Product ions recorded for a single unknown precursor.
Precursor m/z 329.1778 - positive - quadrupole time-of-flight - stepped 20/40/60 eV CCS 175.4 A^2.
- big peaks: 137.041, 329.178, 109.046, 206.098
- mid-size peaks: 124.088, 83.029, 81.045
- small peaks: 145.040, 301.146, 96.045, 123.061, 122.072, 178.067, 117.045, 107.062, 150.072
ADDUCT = [M+H]+
FORMULA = C18H21FN4O
GROUPS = amide, tertiary amine, benzene ring, pyrrolidine, pyrimidine, aryl fluoride
SMILES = Cc1ccc(C(=O)N2CCC(N(C)Cc3ncccn3)C2)cc1F
NAME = 1-(3-fluoro-4-methylbenzoyl)-N-methyl-N-[(pyrimidin-2-yl)methyl]pyrrolidin-3-amine
